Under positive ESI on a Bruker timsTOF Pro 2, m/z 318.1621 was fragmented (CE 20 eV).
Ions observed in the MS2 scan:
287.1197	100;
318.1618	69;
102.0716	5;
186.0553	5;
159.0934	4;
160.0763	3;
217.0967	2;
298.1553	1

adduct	[M+H]+
formula	C17H20FN3O2
smiles	CNCC1CC(F)CN1C(=O)c1oc(-c2ccccc2)nc1C
